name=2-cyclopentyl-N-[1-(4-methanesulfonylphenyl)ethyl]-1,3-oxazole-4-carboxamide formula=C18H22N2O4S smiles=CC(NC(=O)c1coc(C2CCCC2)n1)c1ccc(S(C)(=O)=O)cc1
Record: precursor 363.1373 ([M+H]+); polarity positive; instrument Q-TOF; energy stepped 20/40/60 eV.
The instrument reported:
181.0977 ... 999 <C9H13N2O2+> / 164.0712 ... 835 <C9H10NO2+> / 121.0652 ... 533 <C8H9O+> / 183.0480 ... 278 <C9H11O2S+> / 136.0761 ... 144 <C8H10NO+> / 103.0545 ... 117 <C8H7+> / 77.0386 ... 111 <C6H5+> / 91.0545 ... 97 <C7H7+> / 81.0699 ... 90 / 93.0700 ... 73 / 96.0081 ... 65 <C4H2NO2+> / 79.0542 ... 31 <C6H7+> / 108.0814 ... 22 <C7H10N+>
Ion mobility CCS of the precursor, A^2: 196.0
